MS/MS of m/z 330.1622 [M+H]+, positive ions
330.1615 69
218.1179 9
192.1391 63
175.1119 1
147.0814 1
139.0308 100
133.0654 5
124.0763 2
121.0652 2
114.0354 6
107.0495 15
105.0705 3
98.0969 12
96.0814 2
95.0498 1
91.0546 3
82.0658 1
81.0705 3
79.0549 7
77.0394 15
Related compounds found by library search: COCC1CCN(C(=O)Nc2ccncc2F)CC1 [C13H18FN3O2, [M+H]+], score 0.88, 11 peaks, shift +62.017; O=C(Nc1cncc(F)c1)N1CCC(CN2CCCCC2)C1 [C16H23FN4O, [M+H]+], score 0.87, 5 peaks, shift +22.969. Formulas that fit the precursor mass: C18H20FN3O2 (+2.9 ppm), C10H24FN5O4S (+4.9 ppm), C15H24FN3O2S (-7.3 ppm); 41 CHNOPSFCl formulas within 10 ppm. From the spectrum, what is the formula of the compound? C18H20FN3O2. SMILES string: O=C(Nc1ccncc1F)N1CCC(COc2ccccc2)CC1. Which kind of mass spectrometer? Bruker timsTOF Pro 2. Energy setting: 20/40/60 eV combined. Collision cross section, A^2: 187.1.
